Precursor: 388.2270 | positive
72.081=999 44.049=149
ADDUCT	[M+H]+
CANDIDATE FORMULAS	C26H29NO2 (-0.3 ppm), C23H30FNO3 (-3.2 ppm), C13H34ClN7O2S (+3.6 ppm), C12H34N7O3PS (+4.1 ppm), C16H30FN7OS (-5.0 ppm); 26 CHNOPSFCl formulas within 5 ppm
FORMULA	C26H29NO2
FRAGMENTS	72.081 C4H10N+; 44.049 C2H6N+
SMILES	CCC(=C(c1ccc(O)cc1)c1ccc(OCCN(C)C)cc1)c1ccccc1
NAME	4-Hydroxytamoxifen
REPORTED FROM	Penicillium aurantiacobrunneum
INSTRUMENT	Orbitrap ID-X
COLLISION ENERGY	NCE 60
